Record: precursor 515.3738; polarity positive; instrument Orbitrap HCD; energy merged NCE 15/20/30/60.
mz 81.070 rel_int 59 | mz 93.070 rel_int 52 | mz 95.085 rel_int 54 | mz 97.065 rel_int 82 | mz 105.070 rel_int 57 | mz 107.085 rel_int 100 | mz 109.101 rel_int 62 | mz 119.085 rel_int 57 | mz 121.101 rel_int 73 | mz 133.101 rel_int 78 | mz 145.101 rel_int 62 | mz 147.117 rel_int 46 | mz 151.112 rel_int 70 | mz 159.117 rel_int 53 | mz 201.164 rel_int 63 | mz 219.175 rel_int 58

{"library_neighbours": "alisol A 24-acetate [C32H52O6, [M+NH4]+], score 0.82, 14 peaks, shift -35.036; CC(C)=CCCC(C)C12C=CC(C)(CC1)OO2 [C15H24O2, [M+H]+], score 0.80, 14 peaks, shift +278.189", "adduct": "[M+H]+", "candidate_formulas": "C32H50O5 (+1.4 ppm), C22H48F2N6O5 (+2.1 ppm), C20H45F3N10O2 (-2.7 ppm), C21H50N6O8 (-4.8 ppm); 38 CHNOPSFCl formulas within 5 ppm", "formula": "C32H50O5", "precursor_ion": "C32H51O5+", "fragments": "151.112 C10H15O+, 133.101 C10H13+, 121.101 C9H13+, 107.085 C8H11+, 97.065 C6H9O+", "name": "Alisol B 23-acetate", "smiles": "CC(=O)OC(CC(C)C1=C2CC(O)C3C4(C)CCC(=O)C(C)(C)C4CCC3(C)C2(C)CC1)C1OC1(C)C", "main_family": "Alismataceae"}
